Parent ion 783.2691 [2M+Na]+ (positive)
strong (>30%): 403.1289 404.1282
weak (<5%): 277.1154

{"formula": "C19H17FN6O2", "fragments": "403.1289 C19H17FN6NaO2+", "instrument": "Bruker timsTOF Pro 2", "collision_energy": "40 eV", "ccs": "263.1"}
